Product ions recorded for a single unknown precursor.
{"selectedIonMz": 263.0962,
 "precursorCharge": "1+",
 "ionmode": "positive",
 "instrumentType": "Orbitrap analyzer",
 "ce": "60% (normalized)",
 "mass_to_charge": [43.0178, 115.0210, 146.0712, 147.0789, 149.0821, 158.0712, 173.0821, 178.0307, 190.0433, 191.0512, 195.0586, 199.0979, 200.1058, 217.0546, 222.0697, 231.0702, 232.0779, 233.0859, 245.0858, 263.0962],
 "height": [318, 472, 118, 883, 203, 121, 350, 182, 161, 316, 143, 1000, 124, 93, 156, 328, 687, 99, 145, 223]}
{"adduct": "[M+H]+", "formula": "C12H14N4OS", "smiles": "CC1=C(CCO)SC2=Nc3nc(C)ncc3CN21", "name": "Thiochrome"}
